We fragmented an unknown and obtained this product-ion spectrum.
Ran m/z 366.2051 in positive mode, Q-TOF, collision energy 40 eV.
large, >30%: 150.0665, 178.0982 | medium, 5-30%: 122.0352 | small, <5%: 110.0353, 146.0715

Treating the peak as [M+H]+ leaves a neutral of 366.2051 - 1.0073 = 365.1978 Da.
Against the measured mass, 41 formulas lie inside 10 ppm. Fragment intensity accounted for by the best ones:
C23H27NO3 -3.5 ppm, 100%
C19H23N7O +3.9 ppm, 100%
C18H27N3O5 +7.5 ppm, 100%
C23H27NO3 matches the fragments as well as C19H23N7O; still, the formula is C19H23N7O (+3.9 ppm, RDBE 12).
Fragment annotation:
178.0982 C9H12N3O+, loss of C10H12N4
150.0665 C7H8N3O+, loss of C12H16N4
146.0715 C8H8N3+, loss of C11H16N4O
Annotation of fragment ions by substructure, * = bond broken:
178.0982 *C(=O)Nc1cc(C2CC2)n(CC)n1
150.0665 *C(=O)Nc1cc(C2CC2)n(*)n1
Formula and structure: C19H23N7O; CCn1nc(NC(=O)N2CCN(c3ccc(C#N)cn3)CC2)cc1C1CC1
